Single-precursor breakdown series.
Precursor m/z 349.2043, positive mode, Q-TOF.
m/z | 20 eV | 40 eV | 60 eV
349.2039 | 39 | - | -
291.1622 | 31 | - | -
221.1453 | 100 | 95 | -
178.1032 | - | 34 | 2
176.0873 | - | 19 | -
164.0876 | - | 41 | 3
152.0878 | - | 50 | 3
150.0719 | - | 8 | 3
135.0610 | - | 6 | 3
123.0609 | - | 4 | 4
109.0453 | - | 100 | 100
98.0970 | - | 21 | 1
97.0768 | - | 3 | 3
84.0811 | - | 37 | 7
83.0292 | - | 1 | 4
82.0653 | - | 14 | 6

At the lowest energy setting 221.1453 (C13H18FN2+) is the base peak; at the highest, 109.0453 (C7H6F+) is.
ADDUCT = [M+H]+
FRAGMENTS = 291.1622 C15H20FN4O+, 221.1453 C13H18FN2+, 178.1032 C11H13FN+, 176.0873 C11H11FN+, 164.0876 C10H11FN+, 152.0878 C9H11FN+, 109.0453 C7H6F+, 98.0970 C6H12N+
FORMULA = C18H25FN4O2
SMILES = C1CN(Cc2cccc(F)c2)CCCN1Cc1nc(C(C)OC)no1
